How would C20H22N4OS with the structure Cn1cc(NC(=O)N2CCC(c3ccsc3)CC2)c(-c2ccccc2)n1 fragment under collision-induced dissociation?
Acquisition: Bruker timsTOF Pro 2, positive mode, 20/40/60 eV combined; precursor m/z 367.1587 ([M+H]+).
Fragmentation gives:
- +++ [> 30 %]: 200.083 [C11H10N3O+],367.159 [C20H23N4OS+]
- ++ [5–30 %]: 168.085 [C9H14NS+],182.072 [C11H8N3+]
- + [≤ 5 %]: 132.046,145.077 [C9H9N2+],155.061 [C10H7N2+],159.056,167.049,183.069,185.059 [C10H7N3O+]
CCS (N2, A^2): 198.7
